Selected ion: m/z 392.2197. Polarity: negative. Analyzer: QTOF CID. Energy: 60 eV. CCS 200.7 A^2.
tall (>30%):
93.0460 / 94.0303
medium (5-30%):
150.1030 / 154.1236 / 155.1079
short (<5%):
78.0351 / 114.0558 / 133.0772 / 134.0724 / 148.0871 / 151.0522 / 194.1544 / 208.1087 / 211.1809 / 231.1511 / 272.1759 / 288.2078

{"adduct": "[M+HCOO]-", "neutral_mass": "347.2209", "candidate_formulas": "C16H30FN3O4 (-1.5 ppm), C19H29N3O3 (+1.7 ppm), C14H29F4N3O2 (+5.5 ppm), C19H32ClF2N (+6.8 ppm), C24H29NO (-9.8 ppm); 20 CHNOPSFCl formulas within 10 ppm", "formula": "C19H29N3O3", "smiles": "CC(CNC(=O)C1CCC(C)(C)CC1)NC(=O)COc1cccnc1", "name": "N-[(2R)-1-[(4,4-dimethylcyclohexyl)formamido]propan-2-yl]-2-(pyridin-3-yloxy)acetamide"}
